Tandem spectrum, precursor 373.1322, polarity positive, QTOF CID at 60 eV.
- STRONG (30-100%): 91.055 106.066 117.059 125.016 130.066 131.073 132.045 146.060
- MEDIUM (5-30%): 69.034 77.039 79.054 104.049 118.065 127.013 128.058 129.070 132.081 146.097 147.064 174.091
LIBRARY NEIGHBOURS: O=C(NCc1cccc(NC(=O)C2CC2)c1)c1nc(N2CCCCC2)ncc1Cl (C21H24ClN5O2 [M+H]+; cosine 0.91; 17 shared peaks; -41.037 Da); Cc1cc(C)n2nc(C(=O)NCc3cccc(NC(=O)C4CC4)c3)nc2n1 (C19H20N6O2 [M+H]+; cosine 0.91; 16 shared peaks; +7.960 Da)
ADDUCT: [M+H]+
FORMULA: C20H21ClN2O3
PRECURSOR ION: C20H22ClN2O3+
FRAGMENTS: 146.060 C9H8NO+, 132.045 C8H6NO+, 131.073 C9H9N+, 106.066 C7H8N+, 91.055 C7H7+
SMILES: C1CC1C(=O)Nc1cccc(CNC(=O)Cc2cc(Cl)ccc2OC)c1
